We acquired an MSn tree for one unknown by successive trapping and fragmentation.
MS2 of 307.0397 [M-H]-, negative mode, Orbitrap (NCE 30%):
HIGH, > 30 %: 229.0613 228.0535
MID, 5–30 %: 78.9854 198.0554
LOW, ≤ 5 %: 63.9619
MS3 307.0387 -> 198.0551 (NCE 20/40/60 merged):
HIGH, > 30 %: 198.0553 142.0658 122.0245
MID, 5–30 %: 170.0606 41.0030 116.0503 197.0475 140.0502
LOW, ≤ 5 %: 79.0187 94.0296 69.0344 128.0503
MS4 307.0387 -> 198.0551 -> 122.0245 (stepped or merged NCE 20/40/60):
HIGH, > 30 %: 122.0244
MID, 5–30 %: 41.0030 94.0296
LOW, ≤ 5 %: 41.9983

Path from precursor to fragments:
C13H11N2O5S- -(CH3NO3S)-> C12H8NO2- -(C6H4)-> C6H4NO2-
FORMULA: C13H12N2O5S
CLASS: Diphenylethers
SMILES: CS(=O)(=O)Nc1ccc([N+](=O)[O-])cc1Oc1ccccc1
NAME: nimesulide
